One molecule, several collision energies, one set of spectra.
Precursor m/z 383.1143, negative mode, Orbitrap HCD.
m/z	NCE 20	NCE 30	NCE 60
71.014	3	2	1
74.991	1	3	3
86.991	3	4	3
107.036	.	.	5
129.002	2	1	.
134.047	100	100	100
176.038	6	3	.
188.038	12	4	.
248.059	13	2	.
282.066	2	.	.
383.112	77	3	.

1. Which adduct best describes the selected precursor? [M-H]-
2. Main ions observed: 248.059 C9H14NO5S-, 188.038 C7H10NO3S-, 134.047 C5H4N5-
3. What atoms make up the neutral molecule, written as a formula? C14H20N6O5S
4. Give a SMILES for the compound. Nc1ncnc2c1ncn2C1OC(CSCCC(N)C(=O)O)C(O)C1O
5. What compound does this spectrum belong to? S-adenosylhomocysteine
6. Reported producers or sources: Homo sapiens, Arabidopsis thaliana
